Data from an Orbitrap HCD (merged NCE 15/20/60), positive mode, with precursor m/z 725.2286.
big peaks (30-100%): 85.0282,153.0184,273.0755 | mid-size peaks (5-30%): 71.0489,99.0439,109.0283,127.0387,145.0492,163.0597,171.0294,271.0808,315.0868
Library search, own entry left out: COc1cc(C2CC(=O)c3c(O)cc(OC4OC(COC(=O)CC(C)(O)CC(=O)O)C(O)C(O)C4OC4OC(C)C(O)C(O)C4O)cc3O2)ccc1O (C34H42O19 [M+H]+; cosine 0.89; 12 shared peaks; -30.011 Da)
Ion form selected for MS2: [M+H]+
Neutral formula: C33H40O18
Q: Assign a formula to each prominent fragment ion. 315.0868 C17H15O6+, 273.0755 C15H13O5+, 163.0597 C6H11O5+, 153.0184 C7H5O4+, 145.0492 C6H9O4+, 127.0387 C6H7O3+, 99.0439 C5H7O2+, 85.0282 C4H5O2+
The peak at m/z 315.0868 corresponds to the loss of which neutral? C16H26O12
Which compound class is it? Flavonoids / Flavonoid glycosides
Biosynthetic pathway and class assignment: Shikimates and Phenylpropanoids / Flavonoids / Flavanones
What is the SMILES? c1c(OC2OC(COC(=O)CC(C)(O)CC(=O)O)C(O)C(O)C2OC2OC(C)C(O)C(O)C2O)cc(O)c2c1OC(c1ccc(O)cc1)CC2=O
Library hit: Melitidin
Has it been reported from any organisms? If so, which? Citrus reticulata, Citrus deliciosa
